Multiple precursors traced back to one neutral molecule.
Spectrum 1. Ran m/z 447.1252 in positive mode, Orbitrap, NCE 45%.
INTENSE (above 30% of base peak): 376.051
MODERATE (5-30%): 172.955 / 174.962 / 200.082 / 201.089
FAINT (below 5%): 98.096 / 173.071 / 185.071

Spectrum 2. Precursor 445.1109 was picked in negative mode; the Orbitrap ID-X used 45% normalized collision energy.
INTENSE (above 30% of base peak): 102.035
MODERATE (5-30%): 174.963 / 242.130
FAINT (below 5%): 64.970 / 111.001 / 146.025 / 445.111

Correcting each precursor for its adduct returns 446.1179 from 447.1252 as [M+H]+; 446.1182 from 445.1109 as [M-H]-.
1. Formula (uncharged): C21H23ClN4O3S
2. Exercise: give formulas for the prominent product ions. from the [M-H]- precursor, 242.130 C14H16N3O-, 174.963 C6H4ClO2S-
3. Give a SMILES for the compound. C1CCCN1CCn1nc(CNS(=O)(=O)c2cccc(Cl)c2)c2ccccc2c1=O
